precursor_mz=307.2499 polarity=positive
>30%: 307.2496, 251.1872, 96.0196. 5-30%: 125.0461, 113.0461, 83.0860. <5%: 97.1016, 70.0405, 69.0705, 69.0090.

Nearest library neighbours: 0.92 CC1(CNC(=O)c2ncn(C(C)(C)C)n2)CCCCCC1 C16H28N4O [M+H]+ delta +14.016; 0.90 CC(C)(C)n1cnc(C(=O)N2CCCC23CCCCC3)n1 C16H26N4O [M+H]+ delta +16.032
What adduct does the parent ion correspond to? [M+H]+
What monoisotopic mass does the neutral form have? 306.2420
Neutral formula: C17H30N4O
Peak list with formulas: 251.1872 C13H23N4O+, 125.0461 C4H5N4O+, 96.0196 C3H2N3O+
rdbe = 5
Inferred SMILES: CCCC1(CCC)CCCN1C(=O)c1ncn(C(C)(C)C)n1
Instrument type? Bruker timsTOF Pro 2
Which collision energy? 20/40/60 eV combined
